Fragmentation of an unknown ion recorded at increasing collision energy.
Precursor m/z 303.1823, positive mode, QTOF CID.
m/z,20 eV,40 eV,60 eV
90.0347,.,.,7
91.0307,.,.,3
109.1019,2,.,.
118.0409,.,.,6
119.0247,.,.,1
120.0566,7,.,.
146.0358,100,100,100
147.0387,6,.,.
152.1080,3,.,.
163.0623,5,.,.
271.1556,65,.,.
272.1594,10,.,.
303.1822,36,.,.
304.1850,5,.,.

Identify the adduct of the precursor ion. [M+H]+
Assign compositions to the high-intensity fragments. 271.1556 C15H19N4O+, 146.0358 C7H4N3O+
So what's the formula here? C16H22N4O2
Resolved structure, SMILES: COCCC1(CNC(=O)c2cnn3ncccc23)CCCC1
